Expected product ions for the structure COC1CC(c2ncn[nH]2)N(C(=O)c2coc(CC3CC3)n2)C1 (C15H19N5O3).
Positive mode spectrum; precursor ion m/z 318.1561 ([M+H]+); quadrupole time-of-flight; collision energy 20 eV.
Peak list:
100.076 5 C5H10NO+
120.056 13 C6H6N3+
150.055 15 C8H8NO2+
191.082 4 C10H11N2O2+
223.108 50 C11H15N2O3+
249.123 7 C13H17N2O3+
286.130 9 C14H16N5O2+
318.156 100 C15H20N5O3+
CCS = 175.1
